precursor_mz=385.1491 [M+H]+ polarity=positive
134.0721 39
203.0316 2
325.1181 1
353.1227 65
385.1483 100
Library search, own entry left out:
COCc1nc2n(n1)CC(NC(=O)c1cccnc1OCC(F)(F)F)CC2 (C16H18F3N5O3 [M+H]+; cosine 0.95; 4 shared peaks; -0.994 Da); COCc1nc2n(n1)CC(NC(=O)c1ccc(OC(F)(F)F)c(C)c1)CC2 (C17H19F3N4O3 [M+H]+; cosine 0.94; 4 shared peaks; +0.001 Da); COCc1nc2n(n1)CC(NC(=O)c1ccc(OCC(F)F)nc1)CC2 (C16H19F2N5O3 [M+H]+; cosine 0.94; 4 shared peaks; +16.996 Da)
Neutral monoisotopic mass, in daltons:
384.1409
Provide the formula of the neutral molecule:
C17H19F3N4O3
Exercise: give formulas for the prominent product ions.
353.1227 C16H16F3N4O2+
Can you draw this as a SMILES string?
COCc1nc2n(n1)CC(NC(=O)c1cccc(OCC(F)(F)F)c1)CC2
Name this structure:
N-[2-(methoxymethyl)-5H,6H,7H,8H-[1,2,4]triazolo[1,5-a]pyridin-6-yl]-3-(2,2,2-trifluoroethoxy)benzamide
Which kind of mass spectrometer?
Bruker timsTOF Pro 2
Energy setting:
20 eV
CCS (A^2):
193.4
